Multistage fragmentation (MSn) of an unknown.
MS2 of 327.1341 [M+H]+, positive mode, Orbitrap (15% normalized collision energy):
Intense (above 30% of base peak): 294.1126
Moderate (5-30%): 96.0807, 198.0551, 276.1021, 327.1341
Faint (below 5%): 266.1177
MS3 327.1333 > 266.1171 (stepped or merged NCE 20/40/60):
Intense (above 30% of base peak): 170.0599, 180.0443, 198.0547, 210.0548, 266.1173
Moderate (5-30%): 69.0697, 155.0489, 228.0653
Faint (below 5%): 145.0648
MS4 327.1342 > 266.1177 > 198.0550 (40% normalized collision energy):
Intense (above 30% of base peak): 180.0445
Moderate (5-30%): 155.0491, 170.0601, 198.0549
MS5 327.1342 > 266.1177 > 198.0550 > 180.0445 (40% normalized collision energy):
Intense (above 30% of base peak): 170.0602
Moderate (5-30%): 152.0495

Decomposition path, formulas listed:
C18H19N2O4+ -(CH3NO2)-> C17H16NO2+ -(C5H8)-> C12H8NO2+ -(H2O)-> C12H6NO+
- Identify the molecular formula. C18H18N2O4
- Structure, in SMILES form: O=C(CCCCCN1C(=O)c2cccc3cccc(c23)C1=O)NO
- What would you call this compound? scriptaid
